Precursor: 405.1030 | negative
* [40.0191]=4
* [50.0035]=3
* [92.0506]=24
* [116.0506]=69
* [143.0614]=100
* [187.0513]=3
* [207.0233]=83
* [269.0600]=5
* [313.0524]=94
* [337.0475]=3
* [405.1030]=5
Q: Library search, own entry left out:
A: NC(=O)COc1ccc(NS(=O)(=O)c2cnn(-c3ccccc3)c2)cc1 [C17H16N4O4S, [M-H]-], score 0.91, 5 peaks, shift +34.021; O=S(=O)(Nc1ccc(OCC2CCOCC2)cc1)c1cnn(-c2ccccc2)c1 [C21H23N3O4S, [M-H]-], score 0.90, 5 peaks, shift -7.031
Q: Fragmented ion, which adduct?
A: [M-H]-
Q: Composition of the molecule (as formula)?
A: C21H18N4O3S
Q: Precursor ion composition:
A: C21H17N4O3S-
Q: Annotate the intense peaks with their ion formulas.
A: 207.0233 C9H7N2O2S-; 143.0614 C9H7N2-; 92.0506 C6H6N-
Q: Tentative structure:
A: n1(-c2ccccc2)cc(S(=O)(=O)Nc2ccc(OCc3ccncc3)cc2)cn1
Q: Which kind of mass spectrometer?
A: Orbitrap ID-X, MSn scans merged into one pseudo-MS2
Q: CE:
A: stepped or merged NCE 15/20/40/60
